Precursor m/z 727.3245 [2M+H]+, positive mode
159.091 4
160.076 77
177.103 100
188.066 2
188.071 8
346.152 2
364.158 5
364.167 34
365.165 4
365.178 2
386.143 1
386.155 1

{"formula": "C21H21N3O3", "fragments": "364.167 C21H22N3O3+; 177.103 C10H13N2O+; 160.076 C10H10NO+", "smiles": "c1cc(OC)cc2c(CC(=O)Nc3ccccc3N3CCCC3=O)c[nH]c12", "instrument": "Bruker timsTOF Pro 2", "collision_energy": "40 eV", "ccs": "255.8"}
